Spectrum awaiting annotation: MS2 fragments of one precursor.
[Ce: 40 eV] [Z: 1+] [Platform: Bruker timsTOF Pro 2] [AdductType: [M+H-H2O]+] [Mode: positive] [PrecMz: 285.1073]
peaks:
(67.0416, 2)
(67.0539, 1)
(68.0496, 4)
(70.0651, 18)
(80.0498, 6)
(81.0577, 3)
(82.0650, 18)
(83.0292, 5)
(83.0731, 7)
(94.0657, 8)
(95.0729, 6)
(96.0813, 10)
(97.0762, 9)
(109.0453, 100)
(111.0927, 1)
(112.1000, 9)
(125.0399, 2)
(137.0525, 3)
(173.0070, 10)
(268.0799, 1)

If [M+H-H2O]+ is correct, the neutral compound is 285.1073 + 17.0033 = 302.1106 Da.
Of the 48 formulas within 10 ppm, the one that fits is C13H19FN2O3S (+1.8 ppm, RDBE 5).
Peak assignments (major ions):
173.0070 C7H6FO2S+, loss of C6H12N2
112.1000 C6H12N2+, loss of C7H6FO2S
109.0453 C7H6F+, loss of C6H12N2O2S; fluorobenzyl
97.0762 C5H9N2+, loss of C8H9FO2S
96.0813 C6H10N+, loss of C7H8FNO2S
82.0650 C5H8N+, loss of C8H10FNO2S
70.0651 C4H8N+, loss of C9H10FNO2S
The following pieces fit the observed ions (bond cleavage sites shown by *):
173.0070 *S(=O)(=O)c1ccc(F)cc1C
112.1000 *N1CCC(*)(CN)CC1
109.0453 *c1ccc(F)cc1C
The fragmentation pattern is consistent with Cc1cc(F)ccc1S(=O)(=O)N1CCC(O)(CN)CC1, formula C13H19FN2O3S.
